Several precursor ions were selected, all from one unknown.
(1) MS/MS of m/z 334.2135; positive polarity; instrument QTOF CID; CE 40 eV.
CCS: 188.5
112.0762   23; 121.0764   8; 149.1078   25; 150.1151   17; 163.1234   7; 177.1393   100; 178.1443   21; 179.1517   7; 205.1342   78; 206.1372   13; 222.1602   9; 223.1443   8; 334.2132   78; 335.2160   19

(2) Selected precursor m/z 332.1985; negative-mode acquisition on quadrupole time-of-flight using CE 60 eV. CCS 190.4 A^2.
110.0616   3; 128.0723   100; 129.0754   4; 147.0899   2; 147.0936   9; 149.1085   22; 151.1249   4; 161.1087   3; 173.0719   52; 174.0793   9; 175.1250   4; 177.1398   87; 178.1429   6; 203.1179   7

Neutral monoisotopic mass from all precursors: 333.2062 from 334.2135 as [M+H]+, 333.2058 from 332.1985 as [M-H]-.
formula	C18H27N3O3
fragments	from the [M+H]+ precursor, 205.1342 C12H17N2O+; 177.1393 C11H17N2+; 150.1151 C9H14N2+; 149.1078 C9H13N2+; 112.0762 C6H10NO+
smiles	CCC(C)c1nc(C)c(CC(=O)NC2CCC(C(=O)O)C2)c(C)n1
